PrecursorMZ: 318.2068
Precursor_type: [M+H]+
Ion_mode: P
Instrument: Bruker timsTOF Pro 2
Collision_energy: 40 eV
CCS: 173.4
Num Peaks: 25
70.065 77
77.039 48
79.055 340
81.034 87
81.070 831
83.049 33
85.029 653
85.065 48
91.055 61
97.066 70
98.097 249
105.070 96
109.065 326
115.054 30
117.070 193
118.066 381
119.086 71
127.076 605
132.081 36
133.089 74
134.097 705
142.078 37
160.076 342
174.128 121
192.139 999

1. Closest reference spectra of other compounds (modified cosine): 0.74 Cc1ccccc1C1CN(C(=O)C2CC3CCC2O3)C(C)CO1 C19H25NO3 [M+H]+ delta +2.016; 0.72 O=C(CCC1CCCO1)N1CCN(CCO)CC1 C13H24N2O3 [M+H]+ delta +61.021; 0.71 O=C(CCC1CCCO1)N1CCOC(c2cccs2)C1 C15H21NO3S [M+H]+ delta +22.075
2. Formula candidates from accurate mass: C19H27NO3 (+1.4 ppm), C17H29F2NS (+2.0 ppm), C15H23N7O (+9.8 ppm); 13 CHNOPSFCl formulas within 10 ppm
3. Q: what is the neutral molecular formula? C19H27NO3
4. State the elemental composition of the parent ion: C19H28NO3+
5. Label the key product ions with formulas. 192.139 C12H18NO+; 160.076 C10H10NO+; 134.097 C9H12N+; 127.076 C7H11O2+; 118.066 C8H8N+; 85.029 C4H5O2+; 81.070 C6H9+; 79.055 C6H7+
6. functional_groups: amide, benzene ring, morpholine
7. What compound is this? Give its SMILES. Cc1ccccc1C1CN(C(=O)CCC2CCCO2)C(C)CO1
8. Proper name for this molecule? 1-[5-methyl-2-(2-methylphenyl)morpholin-4-yl]-3-(oxolan-2-yl)propan-1-one
